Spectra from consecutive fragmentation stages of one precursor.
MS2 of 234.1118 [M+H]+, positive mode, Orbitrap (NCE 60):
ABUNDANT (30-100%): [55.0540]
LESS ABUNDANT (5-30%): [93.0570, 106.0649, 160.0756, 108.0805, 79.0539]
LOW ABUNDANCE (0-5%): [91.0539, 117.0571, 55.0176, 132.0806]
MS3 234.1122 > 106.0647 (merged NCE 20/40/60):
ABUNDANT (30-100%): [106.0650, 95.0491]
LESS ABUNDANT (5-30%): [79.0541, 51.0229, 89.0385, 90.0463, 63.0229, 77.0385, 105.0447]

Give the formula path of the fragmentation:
C13H16NO3+ -(C6H8O3)-> C7H8N+
So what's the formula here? C13H15NO3
Propose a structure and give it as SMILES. Cc1ccc(NC(=O)C2CCC2)cc1C(=O)O
Compound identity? 5-(Cyclobutanecarboxamido)-2-methylbenzoic acid
